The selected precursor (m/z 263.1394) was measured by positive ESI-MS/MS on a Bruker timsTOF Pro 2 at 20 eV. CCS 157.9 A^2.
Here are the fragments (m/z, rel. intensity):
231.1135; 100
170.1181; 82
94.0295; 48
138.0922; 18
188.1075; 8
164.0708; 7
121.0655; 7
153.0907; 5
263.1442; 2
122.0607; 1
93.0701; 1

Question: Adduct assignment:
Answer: [M+H]+
Question: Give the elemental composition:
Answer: C14H18N2O3
Question: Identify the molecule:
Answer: methyl 3-(1H-pyrrole-2-amido)bicyclo[2.2.1]heptane-2-carboxylate
Question: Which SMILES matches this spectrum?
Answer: O=C(OC)C1C2CCC(C2)C1NC(=O)c1ccc[nH]1
